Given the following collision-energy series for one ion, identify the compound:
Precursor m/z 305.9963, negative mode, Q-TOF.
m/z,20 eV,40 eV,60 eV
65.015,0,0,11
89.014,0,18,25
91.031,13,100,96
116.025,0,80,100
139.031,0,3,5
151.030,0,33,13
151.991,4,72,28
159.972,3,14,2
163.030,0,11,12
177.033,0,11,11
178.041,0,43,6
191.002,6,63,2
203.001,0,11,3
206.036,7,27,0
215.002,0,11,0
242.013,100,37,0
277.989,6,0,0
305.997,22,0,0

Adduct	[M-H]-
Formula	C12H7Cl2N5O
Smiles	C(=O)(Nc1cccc(Cl)c1Cl)c1ccc2nnnn2c1
